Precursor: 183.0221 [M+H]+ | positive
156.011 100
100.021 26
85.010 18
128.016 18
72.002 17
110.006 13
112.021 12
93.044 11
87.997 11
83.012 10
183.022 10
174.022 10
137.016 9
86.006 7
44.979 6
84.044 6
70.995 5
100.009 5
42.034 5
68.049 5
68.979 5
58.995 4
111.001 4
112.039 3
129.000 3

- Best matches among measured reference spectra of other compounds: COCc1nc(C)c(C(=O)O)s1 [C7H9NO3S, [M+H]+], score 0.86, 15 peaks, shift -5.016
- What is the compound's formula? C7H6N2O2S
- Characteristic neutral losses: CH2O2 (formic acid (or H2O + CO)) to 137.016
- Assigned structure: Cc1c(C(=O)O)sc2cncn12
- MS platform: Orbitrap ID-X
- CE: NCE 45%
